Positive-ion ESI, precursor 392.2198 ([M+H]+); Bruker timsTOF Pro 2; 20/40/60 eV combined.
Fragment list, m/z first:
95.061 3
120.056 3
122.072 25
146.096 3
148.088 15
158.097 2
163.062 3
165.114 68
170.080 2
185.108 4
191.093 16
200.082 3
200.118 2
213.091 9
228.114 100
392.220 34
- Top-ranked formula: C21H25N7O
- Structure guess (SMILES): CCc1c(NC(=O)N2CCN(c3cccnn3)CC2)cnn1-c1cccc(C)c1
